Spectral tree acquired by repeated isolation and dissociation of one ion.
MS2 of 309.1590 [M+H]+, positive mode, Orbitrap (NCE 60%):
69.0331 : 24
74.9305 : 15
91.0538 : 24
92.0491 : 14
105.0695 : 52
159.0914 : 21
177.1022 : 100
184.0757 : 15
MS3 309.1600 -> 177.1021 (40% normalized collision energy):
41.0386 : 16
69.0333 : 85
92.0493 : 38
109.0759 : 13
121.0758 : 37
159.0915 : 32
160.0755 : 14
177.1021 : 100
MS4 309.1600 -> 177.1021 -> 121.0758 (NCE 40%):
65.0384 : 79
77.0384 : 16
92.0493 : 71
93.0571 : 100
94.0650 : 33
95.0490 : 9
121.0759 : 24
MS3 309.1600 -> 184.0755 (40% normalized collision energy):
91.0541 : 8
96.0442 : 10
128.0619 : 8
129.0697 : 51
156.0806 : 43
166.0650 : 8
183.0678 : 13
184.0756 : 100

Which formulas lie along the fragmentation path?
C19H21N2O2+ -(C9H8O)-> C10H13N2O+ -(C3H4O)-> C7H9N2+
C19H21N2O2+ -(C7H11NO)-> C12H10NO+
1. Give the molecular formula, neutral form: C19H20N2O2
2. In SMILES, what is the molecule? O=C(CCc1ccccc1)Nc1cccc(N2CCCC2=O)c1
